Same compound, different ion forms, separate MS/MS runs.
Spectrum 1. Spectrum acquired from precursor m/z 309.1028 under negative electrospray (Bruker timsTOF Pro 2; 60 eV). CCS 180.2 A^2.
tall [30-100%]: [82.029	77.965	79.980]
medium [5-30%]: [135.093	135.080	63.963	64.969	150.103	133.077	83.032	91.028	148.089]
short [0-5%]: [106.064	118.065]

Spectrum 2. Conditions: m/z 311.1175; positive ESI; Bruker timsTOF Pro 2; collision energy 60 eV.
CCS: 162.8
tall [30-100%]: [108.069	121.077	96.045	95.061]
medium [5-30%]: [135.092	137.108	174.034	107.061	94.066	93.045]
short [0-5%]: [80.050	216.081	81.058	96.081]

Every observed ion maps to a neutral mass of 310.1101 from 309.1028 as [M-H]-; 310.1102 from 311.1175 as [M+H]+.
FORMULA: C13H18N4O3S
FRAGMENTS: from the [M-H]- precursor, 135.093 C8H11N2-; 82.029 C4H4NO-; 79.980 H2NO2S-; 77.965 NO2S-; 63.963 O2S-
SMILES: Cc1ncoc1CNS(=O)(=O)c1c2c(nn1C)CCCC2
